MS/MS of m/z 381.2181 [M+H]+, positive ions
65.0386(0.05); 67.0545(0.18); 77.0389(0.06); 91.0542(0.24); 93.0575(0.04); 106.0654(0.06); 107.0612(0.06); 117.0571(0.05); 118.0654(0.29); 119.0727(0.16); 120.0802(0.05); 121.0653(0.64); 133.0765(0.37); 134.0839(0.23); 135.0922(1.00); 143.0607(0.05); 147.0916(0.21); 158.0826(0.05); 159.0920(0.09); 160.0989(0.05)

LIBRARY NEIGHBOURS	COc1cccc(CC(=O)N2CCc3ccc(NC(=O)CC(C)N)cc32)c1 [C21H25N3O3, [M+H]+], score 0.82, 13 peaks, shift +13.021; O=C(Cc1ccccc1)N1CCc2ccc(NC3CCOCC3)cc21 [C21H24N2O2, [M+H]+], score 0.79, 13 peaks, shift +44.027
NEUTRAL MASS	380.2100
CANDIDATE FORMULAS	C23H28N2O3 (+2.2 ppm), C13H26F2N8O3 (+3.2 ppm), C18H34F2N2S2 (-6.1 ppm), C20H32N2O3S (-6.7 ppm); 53 CHNOPSFCl formulas within 10 ppm
FORMULA	C23H28N2O3
FRAGMENTS	135.0922 C8H11N2+, 133.0765 C8H9N2+, 121.0653 C8H9O+
SMILES	COCC(Nc1ccc2c(c1)N(C(=O)Cc1cccc(OC)c1)CC2)C1CC1
INSTRUMENT	Bruker timsTOF Pro 2
COLLISION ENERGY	60 eV
CCS	200.6
